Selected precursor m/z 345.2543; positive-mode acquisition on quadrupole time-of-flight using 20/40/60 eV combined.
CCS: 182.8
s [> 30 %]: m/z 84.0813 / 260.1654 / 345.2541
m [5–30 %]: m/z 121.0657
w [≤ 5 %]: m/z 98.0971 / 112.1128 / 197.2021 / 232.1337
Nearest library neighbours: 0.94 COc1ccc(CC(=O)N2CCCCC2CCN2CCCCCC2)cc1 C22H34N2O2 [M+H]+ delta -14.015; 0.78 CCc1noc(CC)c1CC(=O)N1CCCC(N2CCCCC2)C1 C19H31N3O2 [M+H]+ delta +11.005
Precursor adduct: [M+H]+
Molecular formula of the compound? C21H32N2O2
Diagnostic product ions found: 121.0657 = methoxybenzyl; 84.0813 = tetrahydropyridinium (piperidine type)
Predicted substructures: amide, methoxy, tertiary amine, benzene ring, piperidine
Elucidated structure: COc1ccc(CC(=O)N2CCCCC2CCN2CCCCC2)cc1
What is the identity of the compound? 2-(4-methoxyphenyl)-1-{2-[2-(piperidin-1-yl)ethyl]piperidin-1-yl}ethan-1-one
